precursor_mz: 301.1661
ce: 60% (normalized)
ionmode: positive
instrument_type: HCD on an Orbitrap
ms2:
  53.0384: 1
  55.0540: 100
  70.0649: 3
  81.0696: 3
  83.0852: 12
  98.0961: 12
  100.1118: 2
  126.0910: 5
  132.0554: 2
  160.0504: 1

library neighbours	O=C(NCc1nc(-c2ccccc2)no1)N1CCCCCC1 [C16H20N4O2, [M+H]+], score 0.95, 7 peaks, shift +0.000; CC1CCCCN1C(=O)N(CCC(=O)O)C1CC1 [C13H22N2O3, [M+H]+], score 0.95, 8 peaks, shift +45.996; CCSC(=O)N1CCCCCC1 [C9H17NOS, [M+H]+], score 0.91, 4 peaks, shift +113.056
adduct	[M+H]+
candidate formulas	C16H20N4O2 (+0.7 ppm), C16H28OS2 (+2.2 ppm), C11H23F3N4S (-2.4 ppm); 13 CHNOPSFCl formulas within 5 ppm
formula	C16H20N4O2
fragments	126.0910 C7H12NO+, 98.0961 C6H12N+, 83.0852 C6H11+, 55.0540 C4H7+
smiles	Cc1nc(-c2ccccc2NC(=O)N2CCCCCC2)no1
